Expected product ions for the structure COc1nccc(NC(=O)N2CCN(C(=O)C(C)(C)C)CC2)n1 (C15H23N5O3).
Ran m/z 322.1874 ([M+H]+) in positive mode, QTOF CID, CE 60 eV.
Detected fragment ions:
108.056 1000 "C5H6N3+"
152.046 530 "C6H6N3O2+"
109.040 526 "C5H5N2O+"
81.045 153 "C4H5N2+"
82.029 56 "C4H4NO+"
69.993 53
95.025 43 "C4H3N2O+"
CCS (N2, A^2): 178.9
